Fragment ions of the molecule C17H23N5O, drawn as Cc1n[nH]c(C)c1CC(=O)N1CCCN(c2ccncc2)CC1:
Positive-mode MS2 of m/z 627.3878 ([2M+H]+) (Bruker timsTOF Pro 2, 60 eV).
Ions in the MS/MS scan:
strong (>30%): 314.198 [C17H24N5O+]
medium (5-30%): 178.136 [C10H16N3+] 109.077 [C6H9N2+] 121.077 [C7H9N2+]
weak (<5%): 135.092 [C8H11N2+] 85.077
CCS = 239.7
